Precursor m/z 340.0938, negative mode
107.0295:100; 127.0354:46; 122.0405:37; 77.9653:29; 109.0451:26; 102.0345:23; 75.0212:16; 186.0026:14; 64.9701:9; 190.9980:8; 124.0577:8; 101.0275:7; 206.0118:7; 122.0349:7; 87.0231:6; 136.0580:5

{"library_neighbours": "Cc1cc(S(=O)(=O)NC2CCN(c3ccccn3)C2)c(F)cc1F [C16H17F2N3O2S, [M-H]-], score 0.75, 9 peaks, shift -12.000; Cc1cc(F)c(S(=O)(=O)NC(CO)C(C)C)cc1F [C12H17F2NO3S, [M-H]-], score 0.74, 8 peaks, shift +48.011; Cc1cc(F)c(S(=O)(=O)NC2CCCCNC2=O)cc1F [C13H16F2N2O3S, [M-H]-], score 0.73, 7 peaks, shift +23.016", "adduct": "[M-H]-", "formula": "C15H17F2N3O2S", "groups": "sulfonamide; benzene ring; imidazole; aryl fluoride", "smiles": "Cc1cc(S(=O)(=O)NCC2CCn3ccnc3C2)c(F)cc1F", "instrument": "Bruker timsTOF Pro 2", "collision_energy": "60 eV", "ccs": "194.8"}
